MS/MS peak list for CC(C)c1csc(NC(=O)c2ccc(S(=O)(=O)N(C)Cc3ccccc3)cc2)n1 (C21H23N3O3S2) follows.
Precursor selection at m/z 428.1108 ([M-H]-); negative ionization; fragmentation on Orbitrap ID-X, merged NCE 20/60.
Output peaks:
- >30%: 140.041 [C6H8N2S-] / 244.067 [C13H12N2OS-] / 428.111 [C21H22N3O3S2-]
- 5-30%: 144.033 / 145.040 / 176.005 / 216.072 / 229.044 [C12H9N2OS-] / 328.076
- <5%: 135.009 / 138.986 [C6H3O2S-] / 184.043 [C8H10NO2S-]
